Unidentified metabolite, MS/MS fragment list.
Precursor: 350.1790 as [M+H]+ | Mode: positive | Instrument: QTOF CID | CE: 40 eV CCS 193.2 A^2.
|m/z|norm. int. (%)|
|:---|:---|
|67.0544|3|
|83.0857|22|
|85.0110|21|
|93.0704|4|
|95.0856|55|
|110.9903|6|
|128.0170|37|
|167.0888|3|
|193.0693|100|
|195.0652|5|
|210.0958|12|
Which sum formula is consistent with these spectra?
C19H27NO3S
Please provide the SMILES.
O=C(NC1CCCC(C(=O)O)CC1)c1csc(C2CCCCC2)c1
